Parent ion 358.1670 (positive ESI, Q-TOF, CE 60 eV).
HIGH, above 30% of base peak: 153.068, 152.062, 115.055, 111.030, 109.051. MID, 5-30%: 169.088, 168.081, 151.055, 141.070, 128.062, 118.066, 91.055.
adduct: [M+H]+
formula: C21H19N5O
precursor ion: C21H20N5O+
fragments: 168.081 C12H10N+, 152.062 C12H8+, 115.055 C9H7+
smiles: CC1=C(C(=O)Nc2ccccc2)C(C=Cc2ccccc2)n2ncnc2N1
name: 5-methyl-N-phenyl-7-(2-phenylethenyl)-4H,7H-[1,2,4]triazolo[1,5-a]pyrimidine-6-carboxamide
